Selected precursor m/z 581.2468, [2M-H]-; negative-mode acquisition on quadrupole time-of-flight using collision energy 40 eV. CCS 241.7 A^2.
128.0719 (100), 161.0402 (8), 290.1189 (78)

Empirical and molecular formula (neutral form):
C16H18FNO3
Substructure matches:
carboxylic acid, amide, benzene ring, piperidine, aryl fluoride
Structure, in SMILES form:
c1c(F)cccc1C=CCC(=O)N1CCC(C(=O)O)CC1
